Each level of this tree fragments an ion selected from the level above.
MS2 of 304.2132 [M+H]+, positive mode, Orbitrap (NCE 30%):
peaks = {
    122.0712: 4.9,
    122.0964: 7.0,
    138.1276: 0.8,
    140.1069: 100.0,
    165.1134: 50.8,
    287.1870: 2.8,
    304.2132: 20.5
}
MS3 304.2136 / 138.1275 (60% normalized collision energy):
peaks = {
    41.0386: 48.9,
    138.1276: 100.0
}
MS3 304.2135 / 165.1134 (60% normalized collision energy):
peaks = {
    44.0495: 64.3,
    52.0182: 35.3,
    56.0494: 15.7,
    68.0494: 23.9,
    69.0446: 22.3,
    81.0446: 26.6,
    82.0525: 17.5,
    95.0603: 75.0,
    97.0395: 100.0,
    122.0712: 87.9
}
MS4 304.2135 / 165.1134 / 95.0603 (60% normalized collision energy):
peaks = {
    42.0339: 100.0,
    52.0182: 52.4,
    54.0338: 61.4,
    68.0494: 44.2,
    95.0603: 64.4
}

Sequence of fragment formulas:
C16H26N5O+, minus C7H10N4O gives C9H16N+
C16H26N5O+, minus C8H13NO gives C8H13N4+, minus C3H6N2 gives C5H7N2+
Elemental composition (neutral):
C16H25N5O
Candidate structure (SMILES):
C1CN(C(=O)CCC2CCNCC2)CCN1c1cnccn1
